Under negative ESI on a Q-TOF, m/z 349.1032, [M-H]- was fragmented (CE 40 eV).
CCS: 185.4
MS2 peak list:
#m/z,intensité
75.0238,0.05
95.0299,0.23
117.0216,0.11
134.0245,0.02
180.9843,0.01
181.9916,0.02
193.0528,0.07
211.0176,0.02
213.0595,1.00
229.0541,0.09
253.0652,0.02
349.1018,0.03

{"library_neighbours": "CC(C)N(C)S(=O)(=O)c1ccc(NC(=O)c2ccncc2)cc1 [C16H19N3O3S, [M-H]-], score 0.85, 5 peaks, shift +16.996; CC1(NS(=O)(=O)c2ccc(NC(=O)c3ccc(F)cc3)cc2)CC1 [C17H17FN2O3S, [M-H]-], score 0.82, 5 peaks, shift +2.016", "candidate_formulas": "C13H22ClF3O5 (-0.9 ppm), C17H19FN2O3S (+1.2 ppm), C9H24ClFN6OS2 (-5.9 ppm); 104 CHNOPSFCl formulas within 10 ppm", "formula": "C17H19FN2O3S", "groups": "amide, sulfonamide, benzene ring, aryl fluoride", "smiles": "CC(C)N(C)S(=O)(=O)c1ccc(NC(=O)c2ccccc2F)cc1"}
